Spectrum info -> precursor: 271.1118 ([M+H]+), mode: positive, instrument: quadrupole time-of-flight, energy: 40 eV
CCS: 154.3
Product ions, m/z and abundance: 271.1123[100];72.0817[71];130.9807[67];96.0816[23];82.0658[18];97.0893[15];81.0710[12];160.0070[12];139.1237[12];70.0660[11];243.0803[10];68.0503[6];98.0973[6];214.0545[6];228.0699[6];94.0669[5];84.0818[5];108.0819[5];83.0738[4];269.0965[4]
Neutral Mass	270.1038
Precursor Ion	C12H19N2O3S+
Fragments	130.9807 C4H3O3S+, 97.0893 C6H11N+, 96.0816 C6H10N+, 82.0658 C5H8N+, 72.0817 C4H10N+
Diagnostic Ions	70.0660 = pyrrolinium (proline/pyrrolidine immonium)
Formula	C12H18N2O3S
Rdbe	5
Groups	tertiary amine; sulfonamide; pyrrolidine; furan
Smiles	CN1CCC2CCC(C1)N2S(=O)(=O)c1ccoc1
